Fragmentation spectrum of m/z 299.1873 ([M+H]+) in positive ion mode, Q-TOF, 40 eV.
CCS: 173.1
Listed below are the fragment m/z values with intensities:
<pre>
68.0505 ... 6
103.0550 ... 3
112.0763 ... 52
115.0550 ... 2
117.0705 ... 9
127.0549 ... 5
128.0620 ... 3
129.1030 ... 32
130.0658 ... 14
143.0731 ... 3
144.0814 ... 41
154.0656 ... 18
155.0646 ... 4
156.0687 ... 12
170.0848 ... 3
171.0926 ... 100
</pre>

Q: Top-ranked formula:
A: C17H22N4O
Q: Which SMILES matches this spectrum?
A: Cc1cccc(-c2[nH]ncc2CN2CCC(CC(N)=O)C2)c1
